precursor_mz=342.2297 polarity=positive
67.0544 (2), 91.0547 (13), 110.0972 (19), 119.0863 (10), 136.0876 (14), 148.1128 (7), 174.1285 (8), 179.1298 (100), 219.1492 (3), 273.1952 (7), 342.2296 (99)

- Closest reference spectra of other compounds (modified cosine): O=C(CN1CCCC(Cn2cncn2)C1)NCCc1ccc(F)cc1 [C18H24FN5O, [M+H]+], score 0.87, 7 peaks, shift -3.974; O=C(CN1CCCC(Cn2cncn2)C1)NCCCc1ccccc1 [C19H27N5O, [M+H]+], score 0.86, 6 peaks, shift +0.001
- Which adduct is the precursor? [M+H]+
- Candidate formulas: C11H29ClFN9 (+1.7 ppm), C19H27N5O (+2.5 ppm), C15H33ClFN3O2 (-6.2 ppm), C12H32N5O4P (+9.5 ppm); 17 CHNOPSFCl formulas within 10 ppm
- Formula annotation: C19H27N5O
- Key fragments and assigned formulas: 273.1952 C17H25N2O+, 219.1492 C13H19N2O+, 179.1298 C9H15N4+, 148.1128 C10H14N+, 136.0876 C7H10N3+, 119.0863 C9H11+, 110.0972 C7H12N+, 91.0547 C7H7+
- Any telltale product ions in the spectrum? 91.0547 = benzyl/tropylium
- Enter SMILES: Cc1ccccc1CCNC(=O)CN1CCCC(Cn2cncn2)C1
- Instrument: Bruker timsTOF Pro 2
- Collision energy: stepped 20/40/60 eV
- CCS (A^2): 181.4
